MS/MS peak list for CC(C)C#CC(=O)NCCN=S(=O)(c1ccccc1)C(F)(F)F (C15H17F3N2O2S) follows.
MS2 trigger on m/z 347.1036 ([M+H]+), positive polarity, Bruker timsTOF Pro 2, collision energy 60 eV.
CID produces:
strong (>30%): 65.039 67.055 [C5H7+] 95.050 [C6H7O+] 122.061 [C7H8NO+] 123.068 [C7H9NO+] 138.092 [C8H12NO+]
medium (5-30%): 77.039 [C6H5+] 78.047 [C6H6+] 91.055 94.066 95.073 [C6H9N+] 97.011 110.097 [C7H12N+] 125.006 [C6H5OS+]
CCS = 177.8
